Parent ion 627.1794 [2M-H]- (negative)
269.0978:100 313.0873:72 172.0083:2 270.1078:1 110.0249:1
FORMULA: C13H18N2O5S
PRECURSOR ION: C26H35N4O10S2-
SMILES: C(=O)(O)CC1CCCCN1S(=O)(=O)c1cncc(OC)c1
INSTRUMENT: Bruker timsTOF Pro 2
COLLISION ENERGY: 20/40/60 eV combined
CCS: 231.3
